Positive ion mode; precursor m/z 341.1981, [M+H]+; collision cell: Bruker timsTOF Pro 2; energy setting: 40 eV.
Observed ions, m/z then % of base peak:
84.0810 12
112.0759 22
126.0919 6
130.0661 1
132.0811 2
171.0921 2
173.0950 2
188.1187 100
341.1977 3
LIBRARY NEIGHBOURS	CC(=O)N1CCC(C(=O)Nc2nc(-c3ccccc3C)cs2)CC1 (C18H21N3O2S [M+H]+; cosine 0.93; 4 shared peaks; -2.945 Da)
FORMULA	C19H24N4O2
PRECURSOR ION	C19H25N4O2+
FRAGMENTS	188.1187 C11H14N3+, 126.0919 C7H12NO+, 112.0759 C6H10NO+, 84.0810 C5H10N+
GROUPS	amide; benzene ring; piperidine; pyrazole
SMILES	N1(C(C)=O)CCC(C(=O)Nc2cc(-c3ccccc3C)nn2C)CC1
NAME	1-acetyl-N-[1-methyl-3-(2-methylphenyl)-1H-pyrazol-5-yl]piperidine-4-carboxamide
